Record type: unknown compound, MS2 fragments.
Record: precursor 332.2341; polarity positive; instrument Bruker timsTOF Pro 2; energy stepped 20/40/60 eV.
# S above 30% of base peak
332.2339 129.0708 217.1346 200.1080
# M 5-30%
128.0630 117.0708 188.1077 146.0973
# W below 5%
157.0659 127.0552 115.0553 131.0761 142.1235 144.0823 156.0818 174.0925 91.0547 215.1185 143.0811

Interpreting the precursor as [M+H]+ gives M = 332.2341 - 1.0073, i.e. 331.2268 Da.
Formula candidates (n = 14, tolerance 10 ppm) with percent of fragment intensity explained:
C19H29N3O2 +2.6 ppm, 98%
C9H27F2N9O2 +3.8 ppm, 80%
C12H26FN9O +7.2 ppm, 54%
C24H29N -9.6 ppm, 45%
Assigned: C19H29N3O2; ppm error +2.6; rings + double bonds 7.
Fragments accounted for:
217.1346 C13H17N2O+, loss of C6H13NO
200.1080 C13H14NO+, loss of C6H16N2O
188.1077 C12H14NO+, loss of C7H16N2O
157.0659 C11H9O+, loss of C8H21N3O
146.0973 C10H12N+, loss of C9H18N2O2
129.0708 C10H9+, loss of C9H21N3O2
128.0630 C10H8+, loss of C9H22N3O2
127.0552 C10H7+, loss of C9H23N3O2
117.0708 C9H9+, loss of C10H21N3O2
Candidate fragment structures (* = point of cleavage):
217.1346 *CCNC(=O)Cc1cccc2c1CCNC2
146.0973 *Cc1cccc2c1CCNC2
Structure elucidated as CC1CN(CCNC(=O)Cc2cccc3c2CCNC3)C(C)CO1; its formula is C19H29N3O2.
